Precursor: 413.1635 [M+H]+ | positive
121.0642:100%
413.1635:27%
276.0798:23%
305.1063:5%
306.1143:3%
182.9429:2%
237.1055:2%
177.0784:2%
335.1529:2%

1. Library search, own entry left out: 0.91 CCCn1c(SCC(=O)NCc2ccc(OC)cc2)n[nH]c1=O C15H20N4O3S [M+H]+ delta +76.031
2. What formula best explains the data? C21H24N4O3S
3. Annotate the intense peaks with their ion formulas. 305.1063 C14H17N4O2S+; 276.0798 C13H14N3O2S+; 121.0642 C8H9O+
4. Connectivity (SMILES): COc1ccc(CNC(=O)CSc2nnc(COc3ccccc3C)n2C)cc1
5. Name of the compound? N-(4-methoxybenzyl)-2-({4-methyl-5-[(2-methylphenoxy)methyl]-4H-1,2,4-triazol-3-yl}sulfanyl)acetamide
6. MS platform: Orbitrap ID-X
7. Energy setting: NCE 20
